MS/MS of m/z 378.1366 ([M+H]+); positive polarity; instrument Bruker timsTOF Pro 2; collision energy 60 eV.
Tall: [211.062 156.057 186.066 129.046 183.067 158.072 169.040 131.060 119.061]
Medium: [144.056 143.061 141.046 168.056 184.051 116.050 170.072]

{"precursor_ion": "C20H17FN5O2+", "formula": "C20H16FN5O2", "rdbe": "15", "smiles": "O=c1[nH]c(N2CCOc3cccc(F)c3C2)nc2c1cnn2-c1ccccc1"}
